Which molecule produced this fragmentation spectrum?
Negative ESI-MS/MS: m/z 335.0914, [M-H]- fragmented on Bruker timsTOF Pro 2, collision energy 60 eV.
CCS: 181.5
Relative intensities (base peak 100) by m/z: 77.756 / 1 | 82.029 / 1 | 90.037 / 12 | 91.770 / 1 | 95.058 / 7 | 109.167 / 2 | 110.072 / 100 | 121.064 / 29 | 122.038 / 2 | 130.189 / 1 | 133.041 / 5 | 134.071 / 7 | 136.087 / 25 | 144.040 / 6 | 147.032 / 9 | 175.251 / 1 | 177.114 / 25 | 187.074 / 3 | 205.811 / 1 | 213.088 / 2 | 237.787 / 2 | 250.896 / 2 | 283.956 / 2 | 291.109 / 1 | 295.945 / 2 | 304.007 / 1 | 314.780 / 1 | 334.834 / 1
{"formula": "C15H17ClN4O3", "smiles": "Cc1cc(N2CCCC(NC(=O)c3ccc(Cl)o3)C2=O)n(C)n1", "name": "5-chloro-N-[1-(1,3-dimethyl-1H-pyrazol-5-yl)-2-oxopiperidin-3-yl]furan-2-carboxamide"}
